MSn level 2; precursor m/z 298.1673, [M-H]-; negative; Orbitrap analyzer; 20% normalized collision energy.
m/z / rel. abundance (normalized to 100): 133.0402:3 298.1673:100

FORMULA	C16H21N5O
PRECURSOR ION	C16H20N5O-
SMILES	Cc1cc(NC(=O)N2CCC(Cc3cnn(C)c3)C2)ccn1
